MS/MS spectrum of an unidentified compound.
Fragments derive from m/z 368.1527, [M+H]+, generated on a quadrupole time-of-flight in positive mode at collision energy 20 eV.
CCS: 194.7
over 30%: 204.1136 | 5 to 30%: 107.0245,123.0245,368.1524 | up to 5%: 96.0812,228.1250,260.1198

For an [M+H]+ ion, the uncharged species has mass 368.1527 - 1.0073 = 367.1454 Da.
formula_candidates=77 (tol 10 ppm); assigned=C19H18FN5O2; error=+2.6 ppm; rdbe=13
Here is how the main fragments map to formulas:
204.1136 C11H14N3O+, loss of C8H5FN2O
107.0245 C5H3N2O+, loss of C14H16FN3O
Suggested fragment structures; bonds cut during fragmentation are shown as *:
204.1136 *C1CCCCCN1C(=O)c1cncnc1
107.0245 *C(=O)c1cncnc1
Output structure O=C(c1cncnc1)N1CCCCCC1c1noc(-c2ccc(F)cc2)n1, formula C19H18FN5O2.
